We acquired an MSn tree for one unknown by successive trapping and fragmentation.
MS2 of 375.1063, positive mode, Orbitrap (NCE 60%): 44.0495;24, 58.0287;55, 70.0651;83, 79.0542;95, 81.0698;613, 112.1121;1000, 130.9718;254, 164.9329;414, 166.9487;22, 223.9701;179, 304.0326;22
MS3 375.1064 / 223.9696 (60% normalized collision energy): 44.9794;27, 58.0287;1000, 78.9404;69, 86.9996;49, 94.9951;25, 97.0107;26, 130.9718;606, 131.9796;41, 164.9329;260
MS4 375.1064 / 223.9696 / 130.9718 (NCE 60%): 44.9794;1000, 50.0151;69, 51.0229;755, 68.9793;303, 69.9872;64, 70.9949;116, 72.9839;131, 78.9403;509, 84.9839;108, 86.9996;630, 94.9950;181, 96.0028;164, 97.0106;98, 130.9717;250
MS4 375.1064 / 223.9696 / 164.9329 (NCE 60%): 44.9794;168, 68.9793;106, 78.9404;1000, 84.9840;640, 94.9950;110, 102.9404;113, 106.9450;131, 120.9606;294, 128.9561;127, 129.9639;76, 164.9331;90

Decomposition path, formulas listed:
C17H25Cl2N2OS+, minus C10H17N gives C7H8Cl2NOS+, minus C2H4ClNO gives C5H4ClS+
C17H25Cl2N2OS+, minus C10H17N gives C7H8Cl2NOS+, minus C2H5NO gives C5H3Cl2S+
1. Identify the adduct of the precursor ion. [M+H]+
2. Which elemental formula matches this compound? C17H24Cl2N2OS
3. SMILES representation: CN(C(=O)Cc1cc(Cl)sc1Cl)C1CCCCC1N1CCCC1
